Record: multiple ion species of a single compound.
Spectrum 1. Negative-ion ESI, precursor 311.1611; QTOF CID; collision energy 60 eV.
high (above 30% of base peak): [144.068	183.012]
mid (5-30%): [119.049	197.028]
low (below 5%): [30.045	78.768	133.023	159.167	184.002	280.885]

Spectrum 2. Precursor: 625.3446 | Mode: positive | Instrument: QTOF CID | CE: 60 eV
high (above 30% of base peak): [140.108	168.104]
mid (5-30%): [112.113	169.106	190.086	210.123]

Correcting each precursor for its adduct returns 312.1684 from 311.1611 as [M-H]-; 312.1687 from 625.3446 as [2M+H]+.
Elemental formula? C15H24N2O5. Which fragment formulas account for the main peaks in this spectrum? from the [2M+H]+ precursor, 190.086 C11H12NO2+; 168.104 C9H14NO2+; 140.108 C8H14NO+; 112.113 C7H14N+. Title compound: 2-{4-[2-(2-oxoazocan-1-yl)acetyl]morpholin-3-yl}acetic acid. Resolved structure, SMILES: O=C(O)CC1COCCN1C(=O)CN1CCCCCCC1=O.
